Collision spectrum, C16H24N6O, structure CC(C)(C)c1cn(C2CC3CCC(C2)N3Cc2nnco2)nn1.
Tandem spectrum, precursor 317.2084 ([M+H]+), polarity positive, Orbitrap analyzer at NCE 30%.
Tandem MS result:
192.1132[100]
122.0964[42]
219.1860[17]
124.1120[14]
